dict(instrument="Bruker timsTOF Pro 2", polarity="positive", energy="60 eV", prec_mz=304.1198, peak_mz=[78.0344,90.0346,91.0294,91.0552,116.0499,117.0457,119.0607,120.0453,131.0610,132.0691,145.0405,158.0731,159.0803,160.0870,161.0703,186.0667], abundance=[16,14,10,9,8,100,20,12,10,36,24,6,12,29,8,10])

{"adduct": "[M+H]+", "formula": "C17H13N5O", "smiles": "O=C(Nc1ccc(-c2ncc[nH]2)cc1)c1ccc2nccn2c1"}
